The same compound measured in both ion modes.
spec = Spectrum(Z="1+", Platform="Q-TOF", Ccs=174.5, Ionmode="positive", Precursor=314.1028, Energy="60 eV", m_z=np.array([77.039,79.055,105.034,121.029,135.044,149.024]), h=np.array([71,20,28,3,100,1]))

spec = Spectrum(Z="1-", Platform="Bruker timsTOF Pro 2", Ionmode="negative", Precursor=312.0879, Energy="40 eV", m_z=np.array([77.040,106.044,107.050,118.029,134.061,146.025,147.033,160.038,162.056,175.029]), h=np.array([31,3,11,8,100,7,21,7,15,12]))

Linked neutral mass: 313.0955 from 314.1028 as [M+H]+; 313.0952 from 312.0879 as [M-H]-
Q: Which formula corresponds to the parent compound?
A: C17H15NO5
Q: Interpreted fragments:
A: from the [M-H]- precursor, 175.029 C9H5NO3-; 147.033 C8H5NO2-; 134.061 C8H8NO-; 107.050 C7H7O-; 77.040 C6H5-
Q: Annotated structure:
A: c1ccc(C(=O)N(C)Cc2ccc3c(c2)OCO3)cc1C(=O)O
